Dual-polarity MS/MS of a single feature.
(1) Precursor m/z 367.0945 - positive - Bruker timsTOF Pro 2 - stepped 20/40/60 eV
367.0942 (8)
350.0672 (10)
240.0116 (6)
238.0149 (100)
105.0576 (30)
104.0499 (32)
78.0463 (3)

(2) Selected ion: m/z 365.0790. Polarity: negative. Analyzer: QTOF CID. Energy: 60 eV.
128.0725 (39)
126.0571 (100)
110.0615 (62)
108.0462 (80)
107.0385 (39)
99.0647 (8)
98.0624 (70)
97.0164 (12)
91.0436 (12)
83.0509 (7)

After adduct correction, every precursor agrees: 366.0872 from 367.0945 as [M+H]+; 366.0863 from 365.0790 as [M-H]-.
Q: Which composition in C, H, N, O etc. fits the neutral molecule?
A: C14H17F3N2O4S
Q: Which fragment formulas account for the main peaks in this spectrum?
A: from the [M+H]+ precursor, 350.0672 C14H15F3NO4S+; 238.0149 C8H7F3NO2S+; 105.0576 C7H7N+; 104.0499 C7H6N+
Q: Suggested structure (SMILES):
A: NC(=O)C1(CNc2ccccc2S(=O)(=O)C(F)(F)F)CCOCC1
